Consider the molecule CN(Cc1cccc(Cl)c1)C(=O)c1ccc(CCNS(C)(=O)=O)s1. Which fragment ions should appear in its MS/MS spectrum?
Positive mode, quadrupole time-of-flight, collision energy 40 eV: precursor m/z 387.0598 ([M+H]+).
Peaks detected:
major (over 30%) | 125.0157
moderate (5 to 30%) | 137.0062; 232.0105; 111.0268; 245.0424; 235.0349
minor (up to 5%) | 89.0392; 150.0376
